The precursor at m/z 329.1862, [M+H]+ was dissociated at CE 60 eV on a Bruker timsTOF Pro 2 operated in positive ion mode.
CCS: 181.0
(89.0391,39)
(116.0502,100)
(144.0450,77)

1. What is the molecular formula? C19H24N2O3
2. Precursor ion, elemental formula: C19H25N2O3+
3. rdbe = 9
4. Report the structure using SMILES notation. Cc1ccc(C(=O)N2CCC(OCC3CCCO3)CC2)cc1C#N
